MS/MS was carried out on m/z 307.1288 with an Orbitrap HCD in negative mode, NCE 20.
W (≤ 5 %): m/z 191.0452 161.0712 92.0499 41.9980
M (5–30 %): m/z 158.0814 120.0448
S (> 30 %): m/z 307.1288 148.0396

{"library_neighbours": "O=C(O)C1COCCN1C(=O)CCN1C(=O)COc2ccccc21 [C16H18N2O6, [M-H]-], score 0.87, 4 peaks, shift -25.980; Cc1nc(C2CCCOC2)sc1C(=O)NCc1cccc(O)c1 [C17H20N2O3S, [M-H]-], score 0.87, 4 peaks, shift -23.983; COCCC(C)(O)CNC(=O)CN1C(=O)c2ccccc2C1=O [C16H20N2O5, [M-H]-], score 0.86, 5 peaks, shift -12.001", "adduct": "[M-H]-", "candidate_formulas": "C14H23F2O3P (+2.6 ppm), C15H20N2O5 (-3.7 ppm), C11H21F5N2S (+4.9 ppm); 15 CHNOPSFCl formulas within 5 ppm", "formula": "C15H20N2O5", "precursor_ion": "C15H19N2O5-", "fragments": "158.0814 C7H12NO3-, 148.0396 C8H6NO2-, 120.0448 C7H6NO-", "smiles": "c12ccccc1oc(=O)n2CC(=O)NCC(C)(O)CCOC"}
